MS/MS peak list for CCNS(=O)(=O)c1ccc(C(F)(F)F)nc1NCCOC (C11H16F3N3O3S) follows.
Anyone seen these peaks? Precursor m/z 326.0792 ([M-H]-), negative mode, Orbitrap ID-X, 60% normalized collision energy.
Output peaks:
big peaks, >30% | 186.0278,64.9698 [HO2S-],63.9620 [O2S-]
mid-size peaks, 5-30% | 200.0436,199.0357,187.0482 [C8H6F3N2-],167.0421 [C8H5F2N2-],161.0327 [C6H4F3N2-],160.0374 [C7H5F3N-],108.0120 [C2H6NO2S-]
small peaks, <5% | 234.0074,203.0432 [C8H6F3N2O-],185.0326 [C8H4F3N2-],183.0370 [C8H5F2N2O-],176.0197,147.0360,146.0218 [C6H3F3N-],126.0155 [C6H2F2N-],91.0297,68.9953 [CF3-]
